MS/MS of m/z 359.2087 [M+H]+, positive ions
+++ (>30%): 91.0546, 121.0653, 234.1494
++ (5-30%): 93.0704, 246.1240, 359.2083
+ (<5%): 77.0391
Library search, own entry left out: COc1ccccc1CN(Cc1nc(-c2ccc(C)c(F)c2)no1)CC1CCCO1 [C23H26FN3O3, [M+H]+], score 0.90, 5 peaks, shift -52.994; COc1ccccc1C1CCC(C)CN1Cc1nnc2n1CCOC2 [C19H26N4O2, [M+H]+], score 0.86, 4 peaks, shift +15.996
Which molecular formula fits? C19H26N4O3
Identify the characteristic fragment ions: 91.0546 = benzyl/tropylium
Deduced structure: COc1ccccc1CN(Cc1nnc2n1CCOC2)CC1CCCO1
Which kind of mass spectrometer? Bruker timsTOF Pro 2
Energy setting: stepped 20/40/60 eV
CCS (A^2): 179.1
